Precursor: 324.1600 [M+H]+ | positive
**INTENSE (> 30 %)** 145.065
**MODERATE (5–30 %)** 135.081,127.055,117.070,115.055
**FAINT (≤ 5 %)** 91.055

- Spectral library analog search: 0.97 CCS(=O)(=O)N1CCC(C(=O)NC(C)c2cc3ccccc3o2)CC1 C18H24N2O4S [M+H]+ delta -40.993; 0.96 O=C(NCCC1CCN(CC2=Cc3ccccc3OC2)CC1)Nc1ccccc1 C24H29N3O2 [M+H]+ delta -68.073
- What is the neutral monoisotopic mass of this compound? 323.1521
- Formulas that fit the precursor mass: C13H21N7OS (-0.3 ppm), C20H21NO3 (+1.8 ppm), C14H26ClNO5 (+8.6 ppm), C13H26NO6P (+9.1 ppm); 32 CHNOPSFCl formulas within 10 ppm
- What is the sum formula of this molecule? C20H21NO3
- Determine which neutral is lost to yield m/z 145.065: C10H13NO2
- What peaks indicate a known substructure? 91.055 = benzyl/tropylium
- double_bond_equivalents: 11
- Structure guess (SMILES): COc1cc(CC(=O)NC(C)c2cc3ccccc3o2)ccc1C
- What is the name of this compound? N-[1-(1-benzofuran-2-yl)ethyl]-2-(3-methoxy-4-methylphenyl)acetamide
- Instrument: Bruker timsTOF Pro 2
- CE: 40 eV
- CCS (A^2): 183.3
